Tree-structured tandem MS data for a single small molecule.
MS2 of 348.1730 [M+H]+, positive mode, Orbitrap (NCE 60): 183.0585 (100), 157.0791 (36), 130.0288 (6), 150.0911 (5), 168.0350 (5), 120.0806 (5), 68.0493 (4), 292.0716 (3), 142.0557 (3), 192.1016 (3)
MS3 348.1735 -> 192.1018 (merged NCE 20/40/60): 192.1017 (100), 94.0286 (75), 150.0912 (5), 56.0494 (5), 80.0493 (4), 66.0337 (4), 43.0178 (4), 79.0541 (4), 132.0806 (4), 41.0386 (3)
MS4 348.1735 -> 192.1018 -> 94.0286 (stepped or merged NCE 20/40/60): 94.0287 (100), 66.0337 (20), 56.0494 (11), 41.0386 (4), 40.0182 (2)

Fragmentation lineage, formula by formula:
C18H26N3O2S+ -(C7H12N2S)-> C11H14NO2+
Formula:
C18H25N3O2S
Known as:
N-(4-tert-butyl-1,3-thiazol-2-yl)-2-[4-(1H-pyrrol-1-yl)tetrahydro-2H-pyran-4-yl]acetamide
Identify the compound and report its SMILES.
CC(C)(C)c1csc(NC(=O)CC2(n3cccc3)CCOCC2)n1
